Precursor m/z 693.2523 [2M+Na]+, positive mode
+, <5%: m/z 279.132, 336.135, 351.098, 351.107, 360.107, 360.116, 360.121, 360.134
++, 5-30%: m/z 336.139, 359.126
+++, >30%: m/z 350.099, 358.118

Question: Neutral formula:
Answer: C16H21N3O3S
Question: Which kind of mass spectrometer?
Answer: Bruker timsTOF Pro 2
Question: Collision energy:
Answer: 40 eV
Question: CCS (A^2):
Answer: 247.8
